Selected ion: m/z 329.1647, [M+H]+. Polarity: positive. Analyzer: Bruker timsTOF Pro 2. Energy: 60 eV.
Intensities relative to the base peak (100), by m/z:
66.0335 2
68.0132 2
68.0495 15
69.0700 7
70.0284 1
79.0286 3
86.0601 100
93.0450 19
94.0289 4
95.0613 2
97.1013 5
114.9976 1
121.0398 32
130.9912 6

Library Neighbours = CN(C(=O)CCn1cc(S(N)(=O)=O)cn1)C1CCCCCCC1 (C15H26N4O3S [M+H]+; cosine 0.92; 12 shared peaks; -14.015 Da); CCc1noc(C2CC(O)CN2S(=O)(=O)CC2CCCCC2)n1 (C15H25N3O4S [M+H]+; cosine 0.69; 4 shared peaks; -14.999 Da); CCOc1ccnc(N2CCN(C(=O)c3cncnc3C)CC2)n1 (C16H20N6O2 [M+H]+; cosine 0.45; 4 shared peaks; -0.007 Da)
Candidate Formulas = C14H24N4O3S (+1.6 ppm), C11H25FN4O4S (-1.9 ppm), C14H21FN4O4 (+8.4 ppm), C10H20N10OS (+9.7 ppm); 43 CHNOPSFCl formulas within 10 ppm
Formula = C14H24N4O3S
Precursor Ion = C14H25N4O3S+
Fragments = 130.9912 C3H3N2O2S+; 121.0398 C6H5N2O+; 97.1013 C7H13+; 93.0450 C5H5N2+; 86.0601 C4H8NO+; 79.0286 C4H3N2+; 69.0700 C5H9+; 68.0495 C4H6N+
Smiles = CN(C(=O)CCn1cc(S(N)(=O)=O)cn1)C1CCCCCC1
